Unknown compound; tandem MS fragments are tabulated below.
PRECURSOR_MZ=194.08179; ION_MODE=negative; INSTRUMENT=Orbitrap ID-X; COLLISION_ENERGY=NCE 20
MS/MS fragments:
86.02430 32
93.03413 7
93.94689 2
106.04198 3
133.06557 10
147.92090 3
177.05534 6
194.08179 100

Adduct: [M-H]-
Formula: C10H13NO3
Name: Metyrosine
Smiles: CC(N)(Cc1ccc(O)cc1)C(=O)O
